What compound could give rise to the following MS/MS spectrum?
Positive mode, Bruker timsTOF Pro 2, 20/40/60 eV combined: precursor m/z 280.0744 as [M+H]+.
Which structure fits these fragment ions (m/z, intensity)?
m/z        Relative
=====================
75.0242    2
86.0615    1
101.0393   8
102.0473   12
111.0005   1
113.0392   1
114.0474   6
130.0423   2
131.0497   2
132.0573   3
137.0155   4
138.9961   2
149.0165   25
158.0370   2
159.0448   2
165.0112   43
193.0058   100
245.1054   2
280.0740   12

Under [M+H]+, neutral M equals 280.0744 - 1.0073 = 279.0671 Da.
40 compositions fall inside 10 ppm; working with C14H14ClNO3 (+3.2 ppm; RDBE 8).
Major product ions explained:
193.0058 C10H6ClO2+, loss of morpholine (C4H9NO)
165.0112 C9H6ClO+, loss of C5H9NO2
149.0165 C9H6Cl+, loss of C5H9NO3
137.0155 C8H6Cl+, loss of C6H9NO3
114.0474 C9H6+, loss of C5H9ClNO3
102.0473 C8H6+, loss of C6H9ClNO3
101.0393 C8H5+, loss of C6H10ClNO3
Record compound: 4-(6-chloro-2H-chromene-3-carbonyl)morpholine [C14H14ClNO3] C1CN(C(=O)C2=Cc3cc(Cl)ccc3OC2)CCO1
